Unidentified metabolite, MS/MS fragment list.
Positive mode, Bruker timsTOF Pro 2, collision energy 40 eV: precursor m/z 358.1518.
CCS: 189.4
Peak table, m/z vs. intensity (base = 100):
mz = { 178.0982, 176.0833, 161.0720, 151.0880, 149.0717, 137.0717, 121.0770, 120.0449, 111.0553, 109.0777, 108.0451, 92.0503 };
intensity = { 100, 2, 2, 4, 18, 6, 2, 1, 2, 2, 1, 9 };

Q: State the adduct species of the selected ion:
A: [M+H]+
Q: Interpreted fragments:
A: 178.0982 C9H12N3O+, 151.0880 C8H11N2O+, 149.0717 C8H9N2O+, 137.0717 C7H9N2O+
Q: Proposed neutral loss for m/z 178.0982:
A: C8H8N2O3
Q: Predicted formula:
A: C17H19N5O4
Q: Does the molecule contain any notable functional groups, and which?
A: amide, tertiary amine, nitro, benzene ring, pyrimidine
Q: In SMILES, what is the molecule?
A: CN(C(=O)CN1CCc2c(ncn(C)c2=O)C1)c1ccc([N+](=O)[O-])cc1
